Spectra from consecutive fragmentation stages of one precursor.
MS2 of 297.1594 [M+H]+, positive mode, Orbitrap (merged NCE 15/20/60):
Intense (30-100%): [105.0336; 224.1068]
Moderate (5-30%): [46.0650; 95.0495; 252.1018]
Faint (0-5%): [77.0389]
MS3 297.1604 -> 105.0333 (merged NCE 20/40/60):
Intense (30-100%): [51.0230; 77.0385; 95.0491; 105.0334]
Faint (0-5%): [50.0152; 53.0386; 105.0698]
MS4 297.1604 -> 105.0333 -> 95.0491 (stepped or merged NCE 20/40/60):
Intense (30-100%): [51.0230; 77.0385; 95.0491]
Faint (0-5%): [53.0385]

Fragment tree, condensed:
C18H21N2O2+ -(C11H16N2O)-> C7H5O+
Empirical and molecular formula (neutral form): C18H20N2O2
Canonical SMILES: CCNC(=O)C(Cc1ccccc1)NC(=O)c1ccccc1
